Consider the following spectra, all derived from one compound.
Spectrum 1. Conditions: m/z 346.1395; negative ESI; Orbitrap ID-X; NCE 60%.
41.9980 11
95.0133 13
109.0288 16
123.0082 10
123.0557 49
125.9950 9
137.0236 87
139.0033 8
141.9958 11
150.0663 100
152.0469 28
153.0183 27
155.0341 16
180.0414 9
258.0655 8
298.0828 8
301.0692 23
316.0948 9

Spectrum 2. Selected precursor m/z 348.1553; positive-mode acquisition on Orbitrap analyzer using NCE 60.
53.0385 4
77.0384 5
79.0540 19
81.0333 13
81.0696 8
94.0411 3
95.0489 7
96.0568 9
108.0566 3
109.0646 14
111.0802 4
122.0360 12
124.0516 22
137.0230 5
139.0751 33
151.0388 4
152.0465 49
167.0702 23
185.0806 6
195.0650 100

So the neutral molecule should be 347.1468 from 346.1395 as [M-H]-, 347.1480 from 348.1553 as [M+H]+.
Formula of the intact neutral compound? C17H21N3O5. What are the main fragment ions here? from the [M-H]- precursor, 298.0828 C15H12N3O4-, 150.0663 C7H8N3O-, 123.0557 C6H7N2O-, 41.9980 CNO-. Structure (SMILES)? COc1cc(C(=O)NCc2nc(=O)c(C)c(C)[nH]2)cc(OC)c1OC.
